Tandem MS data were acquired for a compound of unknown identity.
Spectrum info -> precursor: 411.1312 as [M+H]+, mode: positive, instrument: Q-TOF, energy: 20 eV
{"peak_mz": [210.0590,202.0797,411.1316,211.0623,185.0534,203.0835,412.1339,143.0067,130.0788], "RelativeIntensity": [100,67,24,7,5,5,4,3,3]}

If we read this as [M+H]+, the neutral should be 411.1312 - 1.0073 = 410.1239 Da.
Elemental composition C20H24ClFN2O2S (+2.0 ppm, RDBE 9), picked from 205 formulas within 10 ppm.
How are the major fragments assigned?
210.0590 C10H12NO2S+, loss of C10H13ClFN
202.0797 C10H14ClFN+, loss of C10H11NO2S
185.0534 C10H11ClF+, loss of C10H14N2O2S
Substructures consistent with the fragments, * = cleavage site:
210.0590 *C1CCCc2ccc(S(N)(=O)=O)cc21
202.0797 *NCC(C)(C)c1cccc(Cl)c1F
185.0534 *CC(C)(C)c1cccc(Cl)c1F
Taken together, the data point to c1cc2c(cc1S(N)(=O)=O)C(NCC(C)(C)c1cccc(Cl)c1F)CCC2 (C20H24ClFN2O2S).
